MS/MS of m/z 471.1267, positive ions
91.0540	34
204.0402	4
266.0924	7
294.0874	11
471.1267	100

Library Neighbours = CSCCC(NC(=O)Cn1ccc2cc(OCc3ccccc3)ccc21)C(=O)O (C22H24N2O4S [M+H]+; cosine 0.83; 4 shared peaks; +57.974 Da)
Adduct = [M+H]+
Neutral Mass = 470.1202
Candidate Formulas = C23H17F3N4O4 (-1.6 ppm), C18H23N4O9P (-1.8 ppm), C16H17F3N10O2S (-3.1 ppm); 197 CHNOPSFCl formulas within 5 ppm
Formula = C23H17F3N4O4
Fragments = 294.0874 C16H12N3O3+, 266.0924 C15H12N3O2+, 204.0402 C9H6N3O3+, 91.0540 C7H7+
Diagnostic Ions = 91.0540 = benzyl/tropylium
Smiles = c1cc(OC(F)(F)F)ccc1NC(=O)Cn1c(=O)n(Cc2ccccc2)c(=O)c2ncccc21
Instrument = Orbitrap ID-X
Collision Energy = NCE 20%
